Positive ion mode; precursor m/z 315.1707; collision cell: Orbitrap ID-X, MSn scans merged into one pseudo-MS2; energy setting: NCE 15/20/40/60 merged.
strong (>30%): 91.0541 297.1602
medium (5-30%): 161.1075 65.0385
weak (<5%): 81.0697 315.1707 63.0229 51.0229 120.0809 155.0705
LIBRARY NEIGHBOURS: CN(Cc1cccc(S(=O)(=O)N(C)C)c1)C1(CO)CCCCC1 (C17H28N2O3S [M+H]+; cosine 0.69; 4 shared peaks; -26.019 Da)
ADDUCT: [M+H]+
FORMULA: C18H22N2O3
PRECURSOR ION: C18H23N2O3+
DIAGNOSTIC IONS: 91.0541 = benzyl/tropylium
SMILES: N#CCCN(Cc1ccccc1)C(=O)C1CCCCC1C(=O)O
